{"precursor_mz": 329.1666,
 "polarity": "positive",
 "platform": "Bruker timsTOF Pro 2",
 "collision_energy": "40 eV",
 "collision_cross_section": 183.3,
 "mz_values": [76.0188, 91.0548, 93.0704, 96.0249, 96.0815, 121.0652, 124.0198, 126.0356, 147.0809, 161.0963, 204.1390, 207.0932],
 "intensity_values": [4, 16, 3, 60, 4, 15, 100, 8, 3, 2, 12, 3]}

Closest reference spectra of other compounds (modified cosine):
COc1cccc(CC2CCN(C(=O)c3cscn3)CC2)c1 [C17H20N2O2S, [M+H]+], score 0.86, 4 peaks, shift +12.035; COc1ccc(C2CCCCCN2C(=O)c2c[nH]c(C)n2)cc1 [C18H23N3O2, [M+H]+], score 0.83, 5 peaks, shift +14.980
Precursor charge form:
[M+H]+
Neutral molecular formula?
C19H21FN2O2
Precursor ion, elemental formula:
C19H22FN2O2+
Major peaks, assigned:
124.0198 C6H3FNO+; 96.0249 C5H3FN+; 91.0548 C7H7+
Do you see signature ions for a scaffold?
91.0548 = benzyl/tropylium
What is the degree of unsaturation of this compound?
10
Canonical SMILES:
COc1ccccc1CC1CCN(C(=O)c2cncc(F)c2)CC1
